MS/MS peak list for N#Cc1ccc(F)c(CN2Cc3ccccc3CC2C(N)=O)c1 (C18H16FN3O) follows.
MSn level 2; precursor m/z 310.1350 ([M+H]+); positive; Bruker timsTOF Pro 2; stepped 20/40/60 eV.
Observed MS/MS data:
(107.030,18) "C7H4F+" | (130.066,9) "C9H8N+" | (134.041,100) "C8H5FN+" | (263.099,6) "C17H12FN2+" |
(265.114,93) "C17H14FN2+" | (310.135,7) "C18H17FN3O+"
CCS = 172.8
